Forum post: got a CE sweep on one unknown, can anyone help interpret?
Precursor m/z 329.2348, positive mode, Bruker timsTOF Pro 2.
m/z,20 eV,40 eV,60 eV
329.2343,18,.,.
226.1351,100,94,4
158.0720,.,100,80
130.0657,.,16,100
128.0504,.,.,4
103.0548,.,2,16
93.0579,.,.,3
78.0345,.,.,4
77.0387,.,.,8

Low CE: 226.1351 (C14H16N3+) most intense. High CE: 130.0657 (C9H8N+) most intense.
Question: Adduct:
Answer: [M+H]+
Question: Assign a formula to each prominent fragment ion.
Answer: 226.1351 C14H16N3+, 158.0720 C9H8N3+, 130.0657 C9H8N+
Question: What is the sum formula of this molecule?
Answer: C19H28N4O
Question: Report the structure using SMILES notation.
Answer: CC(C)C(O)CNCc1cn(C2CCCC2)nc1-c1ccccn1
